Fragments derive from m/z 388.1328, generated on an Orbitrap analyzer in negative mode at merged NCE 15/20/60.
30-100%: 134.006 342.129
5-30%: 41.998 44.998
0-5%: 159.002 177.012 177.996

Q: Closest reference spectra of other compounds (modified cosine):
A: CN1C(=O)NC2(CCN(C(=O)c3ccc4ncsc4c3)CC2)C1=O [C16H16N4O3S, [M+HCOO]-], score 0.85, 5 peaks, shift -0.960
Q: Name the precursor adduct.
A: [M+HCOO]-
Q: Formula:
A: C18H21N3O2S
Q: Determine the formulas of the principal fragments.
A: 342.129 C18H20N3O2S-; 134.006 C7H4NS-; 41.998 CNO-
Q: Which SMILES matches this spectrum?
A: C(=O)(NC1CC(=O)N(C2CCCCC2)C1)c1cnc2ccsc2c1
Q: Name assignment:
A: N-(1-cyclohexyl-5-oxopyrrolidin-3-yl)thieno[3,2-b]pyridine-6-carboxamide
